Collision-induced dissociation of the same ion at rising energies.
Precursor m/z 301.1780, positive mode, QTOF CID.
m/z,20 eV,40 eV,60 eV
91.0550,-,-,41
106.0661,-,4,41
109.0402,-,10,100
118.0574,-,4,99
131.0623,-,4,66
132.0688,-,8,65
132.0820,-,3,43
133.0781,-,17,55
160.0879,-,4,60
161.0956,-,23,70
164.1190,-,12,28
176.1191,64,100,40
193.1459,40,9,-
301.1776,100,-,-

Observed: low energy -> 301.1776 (C15H21N6O+) base peak; high energy -> 109.0402 (C5H5N2O+) base peak.
Fragmented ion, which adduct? [M+H]+. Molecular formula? C15H20N6O. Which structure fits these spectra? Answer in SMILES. Cc1[nH]ncc1C(=O)N1CCCC1c1ccc(N(C)C)nn1. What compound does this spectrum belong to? N,N-dimethyl-6-[1-(5-methyl-1H-pyrazole-4-carbonyl)pyrrolidin-2-yl]pyridazin-3-amine.
